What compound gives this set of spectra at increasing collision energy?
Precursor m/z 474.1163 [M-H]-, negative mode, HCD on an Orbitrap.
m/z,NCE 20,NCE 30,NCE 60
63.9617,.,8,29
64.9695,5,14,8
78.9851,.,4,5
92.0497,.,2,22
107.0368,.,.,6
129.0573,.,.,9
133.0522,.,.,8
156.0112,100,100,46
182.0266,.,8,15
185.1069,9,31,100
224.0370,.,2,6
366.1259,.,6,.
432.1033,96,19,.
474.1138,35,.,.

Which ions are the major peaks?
185.1069 C12H13N2-; 182.0266 C8H8NO2S-; 92.0497 C6H6N-; 63.9617 O2S-
Molecular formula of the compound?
C22H25N3O5S2
Translate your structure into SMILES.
CC(=O)Nc1ccc(S(=O)(=O)C2CS(=O)(=O)CC2NCCc2c[nH]c3ccccc23)cc1
